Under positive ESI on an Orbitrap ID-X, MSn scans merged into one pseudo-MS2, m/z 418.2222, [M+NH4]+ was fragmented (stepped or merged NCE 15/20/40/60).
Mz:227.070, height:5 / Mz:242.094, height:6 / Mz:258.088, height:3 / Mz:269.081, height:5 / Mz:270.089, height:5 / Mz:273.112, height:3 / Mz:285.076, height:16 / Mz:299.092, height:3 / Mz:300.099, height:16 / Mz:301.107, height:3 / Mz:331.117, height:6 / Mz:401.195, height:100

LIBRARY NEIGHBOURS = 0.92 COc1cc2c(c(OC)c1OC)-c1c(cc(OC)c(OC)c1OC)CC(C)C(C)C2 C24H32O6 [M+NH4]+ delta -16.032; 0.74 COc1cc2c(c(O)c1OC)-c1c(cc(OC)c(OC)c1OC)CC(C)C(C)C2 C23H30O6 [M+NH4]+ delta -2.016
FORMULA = C23H28O6
FRAGMENTS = 401.195 C23H29O6+; 331.117 C18H19O6+; 300.099 C17H16O5+; 285.076 C16H13O5+; 242.094 C15H14O3+
GROUPS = methoxy; benzene ring
SMILES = COc1cc2c(c(OC)c1OC)-c1c(cc3c(c1OC)OCO3)CC(C)C(C)C2
NAME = Schisandrin B
